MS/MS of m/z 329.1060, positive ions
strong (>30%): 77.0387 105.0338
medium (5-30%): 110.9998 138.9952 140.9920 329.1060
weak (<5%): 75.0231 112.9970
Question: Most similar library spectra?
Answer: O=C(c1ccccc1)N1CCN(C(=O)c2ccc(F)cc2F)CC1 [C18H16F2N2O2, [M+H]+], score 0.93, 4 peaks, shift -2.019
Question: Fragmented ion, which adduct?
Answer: [M+H]+
Question: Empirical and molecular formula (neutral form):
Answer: C18H17ClN2O2
Question: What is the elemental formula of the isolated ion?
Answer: C18H18ClN2O2+
Question: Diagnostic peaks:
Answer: 105.0338 = benzoyl, 77.0387 = phenyl
Question: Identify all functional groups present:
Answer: amide, benzene ring, piperazine, aryl chloride
Question: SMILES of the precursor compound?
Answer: O=C(c1ccccc1)N1CCN(C(=O)c2cccc(Cl)c2)CC1
Question: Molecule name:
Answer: 1-benzoyl-4-(3-chlorobenzoyl)piperazine
Question: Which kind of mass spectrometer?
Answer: Bruker timsTOF Pro 2
Question: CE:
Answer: 20/40/60 eV combined
Question: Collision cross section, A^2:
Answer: 181.9
